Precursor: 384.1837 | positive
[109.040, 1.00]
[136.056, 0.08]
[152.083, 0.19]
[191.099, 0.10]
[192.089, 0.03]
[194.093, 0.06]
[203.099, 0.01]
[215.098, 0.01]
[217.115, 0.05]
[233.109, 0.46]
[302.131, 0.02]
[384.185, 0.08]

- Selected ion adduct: [M+H]+
- Possible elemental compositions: C20H22FN5O2 (+1.7 ppm), C12H27ClFN9S (-4.8 ppm), C11H25F4N5O5 (-7.2 ppm); 64 CHNOPSFCl formulas within 10 ppm
- Write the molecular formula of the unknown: C20H22FN5O2
- Determine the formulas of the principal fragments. 233.109 C13H14FN2O+, 217.115 C13H14FN2+, 194.093 C9H12N3O2+, 191.099 C11H12FN2+
- SMILES: C1(c2c(C)nn(-c3ccccc3F)c2C)COCCN1C(=O)c1ccnn1C
- Putative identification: 3-[1-(2-fluorophenyl)-3,5-dimethyl-1H-pyrazol-4-yl]-4-(1-methyl-1H-pyrazole-5-carbonyl)morpholine
- Instrument: Bruker timsTOF Pro 2
- Which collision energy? 40 eV
- CCS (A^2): 190.0
